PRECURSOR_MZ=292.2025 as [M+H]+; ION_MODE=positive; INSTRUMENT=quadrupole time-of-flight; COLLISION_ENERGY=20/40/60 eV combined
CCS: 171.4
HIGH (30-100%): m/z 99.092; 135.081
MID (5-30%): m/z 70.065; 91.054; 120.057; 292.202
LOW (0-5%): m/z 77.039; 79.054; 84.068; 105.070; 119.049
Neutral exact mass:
291.1947
Formula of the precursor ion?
C16H26N3O2+
What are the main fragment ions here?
135.081 C9H11O+; 120.057 C6H6N3+; 99.092 C5H11N2+; 91.054 C7H7+; 84.068 C4H8N2+; 70.065 C4H8N+
Which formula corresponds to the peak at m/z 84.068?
C4H8N2+
Loss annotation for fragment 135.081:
C7H15N3O
Are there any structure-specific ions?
91.054 = benzyl/tropylium
Neutral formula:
C16H25N3O2
Double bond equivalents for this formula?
6
Identify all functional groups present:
amide, methoxy, secondary amine, tertiary amine, benzene ring, piperazine
Candidate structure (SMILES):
COc1ccc(CN(C)C(=O)C2CNCCN2C)cc1C
